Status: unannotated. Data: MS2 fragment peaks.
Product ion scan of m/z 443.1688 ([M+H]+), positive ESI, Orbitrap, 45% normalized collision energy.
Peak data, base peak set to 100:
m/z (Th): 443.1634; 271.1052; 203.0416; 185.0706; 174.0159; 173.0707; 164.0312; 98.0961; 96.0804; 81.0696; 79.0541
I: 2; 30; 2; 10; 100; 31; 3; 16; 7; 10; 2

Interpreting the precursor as [M+H]+ gives M = 443.1688 - 1.0073, i.e. 442.1615 Da.
formula_candidates=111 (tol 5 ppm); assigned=C23H21F3N4O2; error=-0.3 ppm; rdbe=14
Fragment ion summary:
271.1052 C13H14F3N2O+, loss of C10H8N2O
174.0159 C7H3F3NO+, loss of C16H19N3O
173.0707 C10H9N2O+, loss of C13H13F3N2O
98.0961 C6H12N+, loss of C17H10F3N3O2
81.0696 C6H9+, loss of C17H13F3N4O2
Fragments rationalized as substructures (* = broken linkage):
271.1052 *CC1CCN(C(=O)c2ccc(C(F)(F)F)nc2)CC1
174.0159 *C(=O)c1ccc(C(F)(F)F)nc1
173.0707 *n1nc(-c2ccccc2)ccc1=O
98.0961 *CC1CCN(*)CC1
The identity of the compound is O=C(c1ccc(C(F)(F)F)nc1)N1CCC(Cn2nc(-c3ccccc3)ccc2=O)CC1, formula C23H21F3N4O2.
